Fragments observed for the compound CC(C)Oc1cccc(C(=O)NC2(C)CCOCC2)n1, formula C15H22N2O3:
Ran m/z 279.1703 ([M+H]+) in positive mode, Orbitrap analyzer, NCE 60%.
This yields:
- strong (over 30%): 112.0390 [C5H6NO2+],140.0340
- medium (5 to 30%): 69.0696 [C5H9+],81.0696 [C6H9+],94.0285 [C5H4NO+],139.0500 [C6H7N2O2+]
- weak (up to 5%): 43.0177 [C2H3O+],56.0493 [C3H6N+]
